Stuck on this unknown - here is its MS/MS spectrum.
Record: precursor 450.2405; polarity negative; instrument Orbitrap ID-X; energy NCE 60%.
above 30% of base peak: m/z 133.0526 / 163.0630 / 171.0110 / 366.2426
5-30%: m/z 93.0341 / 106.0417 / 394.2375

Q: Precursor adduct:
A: [M+Cl]-
Q: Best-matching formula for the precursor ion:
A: C25H37ClNO4-
Q: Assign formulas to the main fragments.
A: 163.0630 C9H9NO2-, 133.0526 C8H7NO-, 93.0341 C6H5O-
Q: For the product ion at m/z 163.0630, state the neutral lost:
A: C16H28ClO2
Q: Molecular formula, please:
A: C25H37NO4
Q: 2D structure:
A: OCc1cc(C(O)CNCCCCCCOCCCCc2ccccc2)ccc1O
Q: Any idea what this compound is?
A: salmeterol
